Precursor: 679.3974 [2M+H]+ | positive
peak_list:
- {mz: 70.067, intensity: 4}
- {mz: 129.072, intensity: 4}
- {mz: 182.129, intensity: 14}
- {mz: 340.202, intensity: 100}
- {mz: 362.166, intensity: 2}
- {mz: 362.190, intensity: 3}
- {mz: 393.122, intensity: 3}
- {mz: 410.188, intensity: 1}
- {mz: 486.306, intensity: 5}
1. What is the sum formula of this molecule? C20H25N3O2
2. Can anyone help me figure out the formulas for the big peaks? 340.202 C20H26N3O2+, 182.129 C9H16N3O+
3. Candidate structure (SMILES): CC(C)c1nc(C2CCCN2C(=O)C2CCCc3ccccc32)no1
4. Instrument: Bruker timsTOF Pro 2
5. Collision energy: 20/40/60 eV combined
6. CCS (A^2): 266.8
